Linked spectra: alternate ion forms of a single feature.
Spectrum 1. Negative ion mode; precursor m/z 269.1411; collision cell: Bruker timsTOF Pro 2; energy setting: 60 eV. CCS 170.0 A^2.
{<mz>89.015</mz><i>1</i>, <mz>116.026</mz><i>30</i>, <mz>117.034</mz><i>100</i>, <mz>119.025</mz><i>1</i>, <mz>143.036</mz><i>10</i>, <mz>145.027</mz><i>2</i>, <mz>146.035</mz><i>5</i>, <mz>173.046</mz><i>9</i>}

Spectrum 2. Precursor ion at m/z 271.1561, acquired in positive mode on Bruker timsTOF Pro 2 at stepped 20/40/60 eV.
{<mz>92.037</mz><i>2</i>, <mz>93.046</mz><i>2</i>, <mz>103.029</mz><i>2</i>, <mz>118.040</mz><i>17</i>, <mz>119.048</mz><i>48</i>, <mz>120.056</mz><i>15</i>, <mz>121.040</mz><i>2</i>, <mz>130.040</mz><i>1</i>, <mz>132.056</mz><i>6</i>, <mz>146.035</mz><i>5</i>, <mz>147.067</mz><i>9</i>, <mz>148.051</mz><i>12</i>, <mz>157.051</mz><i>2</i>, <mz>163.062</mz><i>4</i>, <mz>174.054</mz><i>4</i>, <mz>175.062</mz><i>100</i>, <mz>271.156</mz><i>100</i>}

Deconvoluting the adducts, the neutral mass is 270.1484 from 269.1411 as [M-H]-; 270.1488 from 271.1561 as [M+H]+.
formula	C15H18N4O
fragments	from the [M+H]+ precursor, 175.062 C8H7N4O+, 148.051 C7H6N3O+, 120.056 C6H6N3+, 119.048 C8H7O+, 118.040 C6H4N3+
smiles	O=C(c1cnc2[nH]cnc2c1)N1CCC1C1CCCC1
name	2-cyclopentyl-1-{3H-imidazo[4,5-b]pyridine-6-carbonyl}azetidine
